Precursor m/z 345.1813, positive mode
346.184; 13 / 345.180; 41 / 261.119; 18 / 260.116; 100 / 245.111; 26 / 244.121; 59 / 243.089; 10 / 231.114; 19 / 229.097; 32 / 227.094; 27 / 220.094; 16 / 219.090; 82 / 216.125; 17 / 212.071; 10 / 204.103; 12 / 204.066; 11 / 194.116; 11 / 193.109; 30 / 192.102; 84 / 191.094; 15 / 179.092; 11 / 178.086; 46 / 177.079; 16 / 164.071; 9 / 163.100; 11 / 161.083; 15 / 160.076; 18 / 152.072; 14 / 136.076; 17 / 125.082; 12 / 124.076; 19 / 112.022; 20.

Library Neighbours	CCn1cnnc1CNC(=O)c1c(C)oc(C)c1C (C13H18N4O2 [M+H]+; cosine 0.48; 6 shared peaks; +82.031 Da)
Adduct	[M+H]+
Formula	C19H24N2O4
Fragments	260.116 C14H16N2O3+, 244.121 C14H16N2O2+, 229.097 C13H13N2O2+, 192.102 C11H14NO2+, 178.086 C10H12NO2+
Smiles	COc1cc2c(c(OC)c1)N(C(=O)c1oc(C(C)C)nc1C)CCC2
Instrument	Bruker timsTOF Pro 2
Collision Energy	40 eV
Ccs	180.0
